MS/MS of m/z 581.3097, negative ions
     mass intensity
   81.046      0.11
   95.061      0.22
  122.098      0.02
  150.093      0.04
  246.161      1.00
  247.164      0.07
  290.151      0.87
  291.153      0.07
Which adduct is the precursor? [2M-H]-
Empirical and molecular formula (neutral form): C15H21N3O3
Hydrogen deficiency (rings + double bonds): 7
Inferred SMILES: Cc1cc(C(=O)N2CCC(C(=O)O)C3CCCC32)n(C)n1
Instrument: Bruker timsTOF Pro 2
Which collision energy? 60 eV
Collision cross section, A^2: 238.3
